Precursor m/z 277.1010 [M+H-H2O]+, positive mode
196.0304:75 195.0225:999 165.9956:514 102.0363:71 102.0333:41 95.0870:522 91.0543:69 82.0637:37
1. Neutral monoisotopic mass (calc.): 294.1038
2. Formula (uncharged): C14H18N2O3S
3. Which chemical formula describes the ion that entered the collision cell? C14H17N2O2S+
4. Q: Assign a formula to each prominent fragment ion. 196.0304 C8H8N2O2S+; 195.0225 C8H7N2O2S+; 165.9956 C7H4NO2S+; 102.0363 C4H8NS+; 102.0333 C7H4N+; 95.0870 C7H11+; 91.0543 C7H7+; 82.0637 C5H8N+
5. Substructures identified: alcohol, nitrile, sulfonamide, benzene ring
6. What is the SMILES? N#Cc1ccc(S(=O)(=O)NCC2CCCC(O)C2)cc1
7. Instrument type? Bruker timsTOF Pro 2
8. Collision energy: 20 eV
9. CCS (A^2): 161.4
